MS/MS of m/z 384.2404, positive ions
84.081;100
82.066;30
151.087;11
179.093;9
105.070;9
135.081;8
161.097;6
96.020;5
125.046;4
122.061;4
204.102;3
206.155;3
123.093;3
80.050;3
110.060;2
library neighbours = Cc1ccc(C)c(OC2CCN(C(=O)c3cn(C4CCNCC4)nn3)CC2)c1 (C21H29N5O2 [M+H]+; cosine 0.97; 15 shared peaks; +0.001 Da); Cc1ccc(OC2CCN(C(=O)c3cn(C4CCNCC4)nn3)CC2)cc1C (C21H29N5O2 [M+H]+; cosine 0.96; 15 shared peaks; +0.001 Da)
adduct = [M+H]+
formula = C21H29N5O2
smiles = c1ccc(C)c(OC2CCN(C(=O)c3cn(C4CCNCC4)nn3)CC2)c1C
instrument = Bruker timsTOF Pro 2
collision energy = 40 eV
ccs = 201.1
